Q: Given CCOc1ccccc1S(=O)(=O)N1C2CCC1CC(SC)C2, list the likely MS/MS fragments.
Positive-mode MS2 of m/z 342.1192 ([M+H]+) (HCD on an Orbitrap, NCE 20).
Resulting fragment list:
93.070 / 5 | 141.001 / 8 | 202.054 / 5 | 203.038 / 5 | 294.116 / 100 | 342.119 / 24
